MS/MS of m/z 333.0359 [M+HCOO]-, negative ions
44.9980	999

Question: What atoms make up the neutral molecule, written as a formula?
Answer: C11H10F2N2O3S
Question: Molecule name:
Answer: 4-{[3-(difluoromethoxy)azetidin-1-yl]sulfonyl}benzonitrile
Question: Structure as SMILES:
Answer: N#Cc1ccc(S(=O)(=O)N2CC(OC(F)F)C2)cc1
Question: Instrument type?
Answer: Orbitrap ID-X
Question: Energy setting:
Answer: 60% (normalized)
